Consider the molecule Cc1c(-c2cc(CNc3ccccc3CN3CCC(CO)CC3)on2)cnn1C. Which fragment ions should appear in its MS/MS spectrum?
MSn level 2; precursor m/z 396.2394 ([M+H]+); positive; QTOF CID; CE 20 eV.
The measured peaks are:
mz,intensity
281.140,100
253.145,87
396.240,40
116.107,21
157.076,8
222.103,8
109.076,4
132.081,4
